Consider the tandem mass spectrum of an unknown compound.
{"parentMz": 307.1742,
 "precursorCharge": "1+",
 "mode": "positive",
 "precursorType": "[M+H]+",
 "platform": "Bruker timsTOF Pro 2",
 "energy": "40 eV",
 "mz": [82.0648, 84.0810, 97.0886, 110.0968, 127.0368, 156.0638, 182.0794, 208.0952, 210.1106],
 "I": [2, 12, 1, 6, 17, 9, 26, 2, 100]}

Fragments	210.1106 C9H15F3NO+, 182.0794 C7H11F3NO+, 127.0368 C4H6F3O+
Diagnostic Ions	84.0810 = tetrahydropyridinium (piperidine type)
Formula	C13H21F3N4O
Groups	tertiary amine, piperidine, trifluoromethyl
Smiles	Cc1nc(C)n(C2CCCN(CCOCC(F)(F)F)C2)n1
Name	3-(3,5-dimethyl-1H-1,2,4-triazol-1-yl)-1-[2-(2,2,2-trifluoroethoxy)ethyl]piperidine
